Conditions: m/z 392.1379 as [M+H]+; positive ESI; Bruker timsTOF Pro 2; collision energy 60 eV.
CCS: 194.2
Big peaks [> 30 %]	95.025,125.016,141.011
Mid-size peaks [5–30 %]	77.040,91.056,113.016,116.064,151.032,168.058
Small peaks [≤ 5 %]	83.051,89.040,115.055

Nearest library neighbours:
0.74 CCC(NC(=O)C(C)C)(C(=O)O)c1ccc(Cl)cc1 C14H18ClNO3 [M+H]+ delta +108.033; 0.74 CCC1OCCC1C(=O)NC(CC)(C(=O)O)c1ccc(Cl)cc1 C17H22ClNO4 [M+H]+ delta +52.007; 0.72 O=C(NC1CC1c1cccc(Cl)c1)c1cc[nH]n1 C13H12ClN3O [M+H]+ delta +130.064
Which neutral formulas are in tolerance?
C19H22ClN3O4 (+1.9 ppm), C25H17N3O2 (-3.7 ppm), C15H20F3N5O2S (+4.2 ppm), C15H28Cl2FNO5 (-5.7 ppm); 126 CHNOPSFCl formulas within 10 ppm
So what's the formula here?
C19H22ClN3O4
Structure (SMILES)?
CCC(NC(=O)c1ccn(C2CCOCC2)n1)(C(=O)O)c1ccc(Cl)cc1
Compound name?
2-(4-chlorophenyl)-2-{[1-(oxan-4-yl)-1H-pyrazol-3-yl]formamido}butanoic acid
